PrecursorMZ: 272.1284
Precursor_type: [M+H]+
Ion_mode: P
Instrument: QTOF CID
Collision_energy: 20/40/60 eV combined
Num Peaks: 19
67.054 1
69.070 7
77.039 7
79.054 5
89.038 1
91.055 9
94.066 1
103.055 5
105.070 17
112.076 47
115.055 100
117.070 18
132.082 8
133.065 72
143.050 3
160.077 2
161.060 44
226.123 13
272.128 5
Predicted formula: C16H17NO3. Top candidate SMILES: O=C(NC1CC(C(=O)O)c2ccccc21)C1CC=CC1.
